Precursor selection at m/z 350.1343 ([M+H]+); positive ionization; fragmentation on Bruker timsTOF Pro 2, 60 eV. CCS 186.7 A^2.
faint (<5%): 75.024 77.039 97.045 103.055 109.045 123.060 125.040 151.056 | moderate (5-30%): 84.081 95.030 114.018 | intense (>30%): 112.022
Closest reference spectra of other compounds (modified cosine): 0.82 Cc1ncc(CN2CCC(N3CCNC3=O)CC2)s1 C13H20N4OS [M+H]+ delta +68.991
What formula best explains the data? C17H20FN3O2S
What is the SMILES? CC(NC(=O)N1CCC(Oc2ccc(F)cc2)CC1)c1nccs1
